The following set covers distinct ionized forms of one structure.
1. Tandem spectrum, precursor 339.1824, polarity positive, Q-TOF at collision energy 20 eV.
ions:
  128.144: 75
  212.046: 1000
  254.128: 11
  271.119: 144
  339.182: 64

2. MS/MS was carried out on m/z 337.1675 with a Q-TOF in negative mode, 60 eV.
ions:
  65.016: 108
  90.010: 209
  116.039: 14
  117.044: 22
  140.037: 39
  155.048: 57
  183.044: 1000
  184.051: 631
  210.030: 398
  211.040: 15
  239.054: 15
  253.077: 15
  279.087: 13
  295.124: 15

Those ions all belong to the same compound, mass 338.1751 from 339.1824 as [M+H]+, 338.1748 from 337.1675 as [M-H]-.
Proposed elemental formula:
C19H22N4O2
Fragment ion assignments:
from the [M-H]- precursor, 210.030 C11H4N3O2-; 184.051 C10H6N3O-
What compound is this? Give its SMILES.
CC1CC1CN(C(=O)c1c[nH]n2c1nc(=O)c1ccccc12)C(C)C
